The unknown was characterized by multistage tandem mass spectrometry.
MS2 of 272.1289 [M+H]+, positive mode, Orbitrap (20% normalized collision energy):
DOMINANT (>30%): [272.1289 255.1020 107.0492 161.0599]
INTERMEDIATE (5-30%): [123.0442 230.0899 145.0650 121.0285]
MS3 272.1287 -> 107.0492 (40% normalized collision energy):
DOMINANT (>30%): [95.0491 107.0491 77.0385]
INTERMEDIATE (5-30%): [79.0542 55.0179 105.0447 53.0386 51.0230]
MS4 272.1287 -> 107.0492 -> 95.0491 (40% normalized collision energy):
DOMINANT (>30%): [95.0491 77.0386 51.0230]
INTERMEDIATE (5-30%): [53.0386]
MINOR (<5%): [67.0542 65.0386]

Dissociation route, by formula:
C16H18NO3+ -(C9H11NO2)-> C7H7O+ -(C)-> C6H7O+
1. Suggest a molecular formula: C16H17NO3
2. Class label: Isoquinolines and derivatives / Benzylisoquinolines
3. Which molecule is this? Norcoclaurine
4. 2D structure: Oc1cc2c(cc1O)C(Cc1ccc(O)cc1)NCC2
5. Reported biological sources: Gnetum parvifolium, Nelumbo nucifera, among others
